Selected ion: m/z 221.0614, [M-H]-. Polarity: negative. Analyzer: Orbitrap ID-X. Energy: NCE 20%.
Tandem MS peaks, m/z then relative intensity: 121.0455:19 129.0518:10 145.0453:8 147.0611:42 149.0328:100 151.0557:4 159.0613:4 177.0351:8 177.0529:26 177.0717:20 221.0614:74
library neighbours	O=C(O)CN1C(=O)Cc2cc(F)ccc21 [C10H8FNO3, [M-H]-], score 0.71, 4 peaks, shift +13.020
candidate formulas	C7H12ClFN4O (+1.4 ppm), C9H16Cl2N2 (-1.7 ppm), C12H11FO3 (-2.5 ppm), C15H10O2 (+2.7 ppm), C7H11F5O2 (+3.4 ppm); 9 CHNOPSFCl formulas within 5 ppm
formula	C12H11FO3
fragments	177.0717 C11H10FO-, 147.0611 C10H8F-, 121.0455 C8H6F-
neutral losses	CO2 (carbon dioxide) to 177.0717
smiles	O=C(O)C1C2CC1(c1cccc(F)c1)CO2
